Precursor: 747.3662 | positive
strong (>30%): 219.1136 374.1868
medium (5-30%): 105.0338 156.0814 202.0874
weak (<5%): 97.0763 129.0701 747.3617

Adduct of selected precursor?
[2M+H]+
Monoisotopic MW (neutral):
373.1790
Elemental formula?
C23H23N3O2
State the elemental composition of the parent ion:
C46H47N6O4+
Key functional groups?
amide, nitrile, benzene ring, pyrrolidine
Compound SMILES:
N#Cc1ccc(C2(NC(=O)C3CCN(C(=O)c4ccccc4)C3)CCC2)cc1
MS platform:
Bruker timsTOF Pro 2
Energy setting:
stepped 20/40/60 eV
Collision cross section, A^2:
263.5
